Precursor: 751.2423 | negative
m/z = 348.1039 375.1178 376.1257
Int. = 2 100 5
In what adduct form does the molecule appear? [2M-H]-
What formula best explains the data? C22H20N2O2S
MS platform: Bruker timsTOF Pro 2
Collision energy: 20 eV
Collision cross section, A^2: 265.6
